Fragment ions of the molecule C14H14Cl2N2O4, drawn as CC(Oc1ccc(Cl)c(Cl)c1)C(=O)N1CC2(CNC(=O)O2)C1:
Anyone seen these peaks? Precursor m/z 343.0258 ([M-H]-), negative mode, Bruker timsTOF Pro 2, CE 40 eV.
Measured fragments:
strong (>30%): 160.9561 [C6H3Cl2O-]
medium (5-30%): 173.9877 [C7H6Cl2N-] 124.9796 [C6H2ClO-] 214.9666 [C9H5Cl2O2-]
